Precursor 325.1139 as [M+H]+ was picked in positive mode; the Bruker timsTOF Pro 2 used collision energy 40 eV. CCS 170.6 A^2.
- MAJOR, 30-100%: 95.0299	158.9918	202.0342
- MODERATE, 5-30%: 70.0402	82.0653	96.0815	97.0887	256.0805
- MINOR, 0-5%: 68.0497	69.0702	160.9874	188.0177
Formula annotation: C14H17FN4O2S
Any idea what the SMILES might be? O=S(=O)(c1cccc(F)c1)N1CCCC(Cn2cncn2)C1
